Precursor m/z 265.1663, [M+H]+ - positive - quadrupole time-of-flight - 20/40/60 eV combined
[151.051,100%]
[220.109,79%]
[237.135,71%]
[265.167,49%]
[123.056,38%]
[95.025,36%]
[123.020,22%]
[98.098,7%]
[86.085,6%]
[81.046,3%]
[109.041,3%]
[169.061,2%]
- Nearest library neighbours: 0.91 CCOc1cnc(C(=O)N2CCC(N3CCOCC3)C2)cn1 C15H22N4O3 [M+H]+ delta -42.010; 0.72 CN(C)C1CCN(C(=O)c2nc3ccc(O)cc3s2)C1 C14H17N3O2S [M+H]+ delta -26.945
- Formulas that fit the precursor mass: C13H20N4O2 (+1.5 ppm), C8H21ClN8 (+4.7 ppm), C11H25N2O3P (-4.8 ppm), C12H24O6 (+6.6 ppm); 7 CHNOPSFCl formulas within 10 ppm
- Proposed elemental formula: C13H20N4O2
- Identify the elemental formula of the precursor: C13H21N4O2+
- Name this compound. 1-(5-ethoxypyrazine-2-carbonyl)-N,N-dimethylpyrrolidin-3-amine
- Output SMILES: CCOc1cnc(C(=O)N2CCC(N(C)C)C2)cn1
